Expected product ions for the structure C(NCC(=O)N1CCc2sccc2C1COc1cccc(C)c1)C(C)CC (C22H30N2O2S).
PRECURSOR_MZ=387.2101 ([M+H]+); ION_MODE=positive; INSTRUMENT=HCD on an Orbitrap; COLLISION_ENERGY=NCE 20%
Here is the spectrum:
strong (> 30 %): 260.1101 [C15H18NOS+], 387.2097 [C22H31N2O2S+], 100.1118 [C6H14N+]
medium (5–30 %): 152.0526 [C8H10NS+], 44.0495 [C2H6N+], 279.1529 [C15H23N2OS+]
weak (≤ 5 %): 133.0645 [C9H9O+], 243.0840 [C15H15OS+]
